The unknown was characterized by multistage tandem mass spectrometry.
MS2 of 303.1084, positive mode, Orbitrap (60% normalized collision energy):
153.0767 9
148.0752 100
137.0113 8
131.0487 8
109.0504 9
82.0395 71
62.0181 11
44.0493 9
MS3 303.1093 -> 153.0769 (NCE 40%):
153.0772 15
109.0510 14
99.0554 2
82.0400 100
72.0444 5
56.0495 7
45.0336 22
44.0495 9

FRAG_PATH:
C14H15N4O4+ -(C8H6O3)-> C6H9N4O+
adduct	[M+H]+
formula	C14H14N4O4
smiles	O=C(O)C1c2ccccc2OCCN1C(=O)Cn1nccn1
